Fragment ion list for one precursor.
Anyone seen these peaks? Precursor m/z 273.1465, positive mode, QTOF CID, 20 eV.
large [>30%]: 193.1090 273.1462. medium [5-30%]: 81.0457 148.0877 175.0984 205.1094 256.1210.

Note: [M+H]+ assumed; M = 273.1465 - 1.0073 = 272.1392 Da.
A 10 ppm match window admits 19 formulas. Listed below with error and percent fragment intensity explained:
C10H17FN6O2 -1.8 ppm, 91%
C13H16N6O +2.4 ppm, 100%
C11H21N4O2P -3.6 ppm, 91%
C12H20N2O5 +7.4 ppm, 91%
Note: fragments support C13H16N6O best. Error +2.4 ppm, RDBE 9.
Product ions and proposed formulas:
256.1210 C13H14N5O+, loss of ammonia (H3N)
193.1090 C9H13N4O+, loss of C4H4N2
175.0984 C9H11N4+, loss of C4H6N2O
148.0877 C8H10N3+, loss of C5H7N3O
81.0457 C4H5N2+, loss of C9H12N4O
Substructure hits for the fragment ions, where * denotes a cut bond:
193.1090 *NC(=O)c1ccnc(N2CCCC2)n1
148.0877 *c1ccnc(N2CCCC2)n1
81.0457 *Cc1ncc[nH]1
It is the C13H16N6O compound drawn as O=C(NCc1ncc[nH]1)c1ccnc(N2CCCC2)n1.
